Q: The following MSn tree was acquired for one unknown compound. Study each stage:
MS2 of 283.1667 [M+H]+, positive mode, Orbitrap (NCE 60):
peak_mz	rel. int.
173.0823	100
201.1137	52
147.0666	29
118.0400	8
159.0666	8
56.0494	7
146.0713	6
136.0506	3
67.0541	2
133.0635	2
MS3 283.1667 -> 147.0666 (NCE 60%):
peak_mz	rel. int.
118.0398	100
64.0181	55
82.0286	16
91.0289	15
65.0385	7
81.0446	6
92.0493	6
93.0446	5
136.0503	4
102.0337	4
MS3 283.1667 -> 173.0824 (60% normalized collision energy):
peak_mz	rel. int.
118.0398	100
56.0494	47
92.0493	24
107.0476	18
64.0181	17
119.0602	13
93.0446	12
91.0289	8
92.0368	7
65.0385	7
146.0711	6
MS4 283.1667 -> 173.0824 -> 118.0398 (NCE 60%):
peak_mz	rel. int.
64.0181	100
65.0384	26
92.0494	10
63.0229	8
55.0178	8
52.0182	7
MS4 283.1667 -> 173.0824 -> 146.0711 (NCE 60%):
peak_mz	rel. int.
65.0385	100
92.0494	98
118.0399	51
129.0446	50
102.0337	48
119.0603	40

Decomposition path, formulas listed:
C15H19N6+ -(C8H12N2)-> C7H7N4+
C15H19N6+ -(C6H10N2)-> C9H9N4+ -(C3H5N)-> C6H4N3+
C15H19N6+ -(C6H10N2)-> C9H9N4+ -(CHN)-> C8H8N3+
Q: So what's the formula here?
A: C15H18N6
Q: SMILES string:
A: Cc1cnn(C2CCCN(c3ncnc4[nH]ccc34)C2)c1
